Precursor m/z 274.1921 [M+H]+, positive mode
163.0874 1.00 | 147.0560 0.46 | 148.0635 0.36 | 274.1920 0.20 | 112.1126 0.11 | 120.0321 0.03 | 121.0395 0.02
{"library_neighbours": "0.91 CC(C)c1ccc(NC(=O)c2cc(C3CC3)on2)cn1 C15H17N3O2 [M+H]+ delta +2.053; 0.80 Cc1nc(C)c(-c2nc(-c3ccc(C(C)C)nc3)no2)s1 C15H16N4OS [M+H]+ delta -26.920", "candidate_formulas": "C13H24FN3O2 (-1.6 ppm), C16H23N3O (+2.6 ppm), C14H28NO2P (-3.4 ppm), C15H28ClNO (-4.1 ppm), C9H20FN9 (+8.2 ppm); 7 CHNOPSFCl formulas within 10 ppm", "formula": "C16H23N3O", "precursor_ion": "C16H24N3O+", "fragments": "163.0874 C9H11N2O+, 148.0635 C8H8N2O+, 147.0560 C8H7N2O+, 120.0321 C6H4N2O+, 112.1126 C7H14N+", "smiles": "CC(C)c1ccc(NC(=O)N2CC(C3CCC3)C2)cn1", "instrument": "Bruker timsTOF Pro 2", "collision_energy": "stepped 20/40/60 eV", "ccs": "176.1"}
